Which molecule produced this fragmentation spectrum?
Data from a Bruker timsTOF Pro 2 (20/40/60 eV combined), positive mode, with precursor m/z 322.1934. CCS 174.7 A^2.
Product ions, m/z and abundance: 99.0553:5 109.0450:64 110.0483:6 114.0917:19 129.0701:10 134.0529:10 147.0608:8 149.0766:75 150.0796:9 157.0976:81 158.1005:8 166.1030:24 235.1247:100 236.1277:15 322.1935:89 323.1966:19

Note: [M+H]+ assumed; M = 322.1934 - 1.0073 = 321.1861 Da.
Got 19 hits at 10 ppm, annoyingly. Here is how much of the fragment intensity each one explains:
C18H28NO2P +1.1 ppm, 28%
C17H24FN3O2 +2.7 ppm, 87%
C10H21F2N9O +7.5 ppm, 49%
C12H27N5O3S +8.3 ppm, 52%
C22H24FN -9.8 ppm, 42%
m/z 149.0766 fits C10H10F+ from C17H24FN3O2 but has no sub-formula in C12H27N5O3S.
Formula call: C17H24FN3O2 | +2.7 ppm | RDBE 7
Top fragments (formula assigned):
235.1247 C13H16FN2O+, loss of morpholine (C4H9NO)
166.1030 C10H13FN+, loss of C7H12N2O2
157.0976 C7H13N2O2+, loss of C10H12FN
149.0766 C10H10F+, loss of C7H15N3O2
147.0608 C10H8F+, loss of C7H17N3O2
134.0529 C9H7F+, loss of C8H18N3O2
129.0701 C10H9+, loss of C7H16FN3O2
114.0917 C6H12NO+, loss of C11H13FN2O
109.0450 C7H6F+, loss of C10H19N3O2; fluorobenzyl
Here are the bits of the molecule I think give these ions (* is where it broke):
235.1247 *CCNC(=O)N1CCCC1c1cccc(F)c1
166.1030 *N1CCCC1c1cccc(F)c1
157.0976 *C(=O)NCCN1CCOCC1
149.0766 *CCCC(*)c1cccc(F)c1
The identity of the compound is O=C(NCCN1CCOCC1)N1CCCC1c1cccc(F)c1, formula C17H24FN3O2.
